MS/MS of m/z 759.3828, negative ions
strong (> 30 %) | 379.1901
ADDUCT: [2M-H]-
FORMULA: C20H24N6O2
FRAGMENTS: 379.1901 C20H23N6O2-
INSTRUMENT: Bruker timsTOF Pro 2
COLLISION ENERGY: 40 eV
CCS: 273.0
